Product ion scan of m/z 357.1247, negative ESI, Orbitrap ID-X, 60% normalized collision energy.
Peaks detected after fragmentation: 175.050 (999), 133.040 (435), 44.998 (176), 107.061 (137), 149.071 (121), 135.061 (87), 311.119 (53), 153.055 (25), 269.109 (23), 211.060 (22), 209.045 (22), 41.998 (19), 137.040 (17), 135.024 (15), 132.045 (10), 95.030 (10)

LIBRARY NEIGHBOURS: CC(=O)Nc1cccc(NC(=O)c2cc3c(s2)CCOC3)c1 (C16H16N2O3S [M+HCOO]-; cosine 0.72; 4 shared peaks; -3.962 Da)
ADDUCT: [M+HCOO]-
NEUTRAL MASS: 312.1274
FORMULA: C18H17FN2O2
FRAGMENTS: 175.050 C9H7N2O2-, 133.040 C7H5N2O-, 107.061 C6H7N2-
SMILES: CC(=O)Nc1cccc(NC(=O)C2(c3ccc(F)cc3)CC2)c1
